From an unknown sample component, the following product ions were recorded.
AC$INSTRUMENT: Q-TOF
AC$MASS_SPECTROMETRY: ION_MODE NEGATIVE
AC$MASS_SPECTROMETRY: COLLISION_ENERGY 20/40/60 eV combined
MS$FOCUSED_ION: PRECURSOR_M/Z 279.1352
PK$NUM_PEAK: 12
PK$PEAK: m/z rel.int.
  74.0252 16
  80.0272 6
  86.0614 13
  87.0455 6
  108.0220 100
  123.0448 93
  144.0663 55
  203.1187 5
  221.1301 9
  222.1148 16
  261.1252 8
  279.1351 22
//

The [M-H]- assignment implies a neutral mass of 279.1352 + 1.0073 = 280.1425 Da.
Formula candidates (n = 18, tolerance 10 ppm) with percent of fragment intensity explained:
C14H20N2O4 +0.6 ppm, 100%
C9H21ClN6O2 +3.7 ppm, 98%
C8H21N6O3P +4.3 ppm, 100%
C12H19F3N2O2 +9.3 ppm, 72%
Coverage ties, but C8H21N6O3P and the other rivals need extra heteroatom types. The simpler C14H20N2O4 is right (+0.6 ppm; RDBE 6).
Can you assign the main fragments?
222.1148 C12H16NO3-, loss of C2H3NO
144.0663 C6H10NO3-, loss of C8H9NO
123.0448 C7H7O2-, loss of C7H12N2O2
108.0220 C6H4O2-, loss of C8H15N2O2
74.0252 C2H4NO2-, loss of C12H15NO2
The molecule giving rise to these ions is c1(OCC(=O)NCC(C)(C)C(N)=O)cccc(OC)c1 (C14H20N2O4).
